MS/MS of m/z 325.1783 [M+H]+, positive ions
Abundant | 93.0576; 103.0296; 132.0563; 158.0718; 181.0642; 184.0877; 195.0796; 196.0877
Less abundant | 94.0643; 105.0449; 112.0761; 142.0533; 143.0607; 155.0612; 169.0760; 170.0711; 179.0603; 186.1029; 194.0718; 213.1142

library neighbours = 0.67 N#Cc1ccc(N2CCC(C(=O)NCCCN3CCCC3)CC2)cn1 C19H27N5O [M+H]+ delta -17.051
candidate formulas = C15H29ClO5 (+2.1 ppm), C17H20N6O (+3.6 ppm), C21H24O3 (-4.7 ppm); 33 CHNOPSFCl formulas within 10 ppm
formula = C17H20N6O
groups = amide; nitrile; pyridine; piperidine; imidazole
smiles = N#Cc1ccc(N2CCC(C(=O)NCCn3ccnc3)CC2)nc1
instrument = Bruker timsTOF Pro 2
collision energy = 60 eV
ccs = 172.2
